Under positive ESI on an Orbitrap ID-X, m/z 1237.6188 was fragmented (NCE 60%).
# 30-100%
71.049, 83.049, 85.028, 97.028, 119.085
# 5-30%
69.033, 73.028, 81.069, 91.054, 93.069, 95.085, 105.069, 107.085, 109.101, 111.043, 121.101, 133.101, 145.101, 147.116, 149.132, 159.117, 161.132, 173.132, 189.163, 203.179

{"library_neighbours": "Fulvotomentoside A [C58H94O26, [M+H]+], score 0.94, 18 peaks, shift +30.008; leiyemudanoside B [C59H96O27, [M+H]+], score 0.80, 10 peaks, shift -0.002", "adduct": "[M+H]+", "formula": "C59H96O27", "smiles": "C1(COC2OC(COC3OC(C)C(O)C(O)C3O)C(O)C(O)C2O)OC(OC(=O)C23CCC(C)(C)CC2C2=CCC4C5(C)CCC(OC6OCC(O)C(O)C6OC6OC(CO)C(O)C(O)C6O)C(C)(CO)C5CCC4(C)C2(C)CC3)C(O)C(O)C1O", "name": "Cauloside F"}
